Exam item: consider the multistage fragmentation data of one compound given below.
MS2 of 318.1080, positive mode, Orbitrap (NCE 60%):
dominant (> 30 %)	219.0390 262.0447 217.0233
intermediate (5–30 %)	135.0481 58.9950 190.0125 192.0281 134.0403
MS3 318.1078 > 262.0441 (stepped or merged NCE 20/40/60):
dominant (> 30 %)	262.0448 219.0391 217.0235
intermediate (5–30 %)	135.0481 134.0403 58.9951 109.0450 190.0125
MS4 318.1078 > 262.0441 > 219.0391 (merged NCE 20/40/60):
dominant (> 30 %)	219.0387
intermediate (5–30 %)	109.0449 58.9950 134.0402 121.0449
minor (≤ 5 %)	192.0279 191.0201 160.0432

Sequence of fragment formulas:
C16H17FN3OS+ -(C4H8)-> C12H9FN3OS+ -(CHNO)-> C11H8FN2S+
Question: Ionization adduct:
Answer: [M+H]+
Question: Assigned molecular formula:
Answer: C16H16FN3OS
Question: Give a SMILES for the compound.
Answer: CC(C)(C)NC(=O)c1csc2nc(-c3ccc(F)cc3)cn12
